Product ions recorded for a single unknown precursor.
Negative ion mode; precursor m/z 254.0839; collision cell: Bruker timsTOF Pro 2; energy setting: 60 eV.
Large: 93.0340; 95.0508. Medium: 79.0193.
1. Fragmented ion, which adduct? [M-H]-
2. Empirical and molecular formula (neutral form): C12H14FNO4
3. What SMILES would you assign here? Cc1cc(C)c(C(=O)N2CCC(F)(C(=O)O)C2)o1
4. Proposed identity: 1-(3,5-dimethylfuran-2-carbonyl)-3-fluoropyrrolidine-3-carboxylic acid
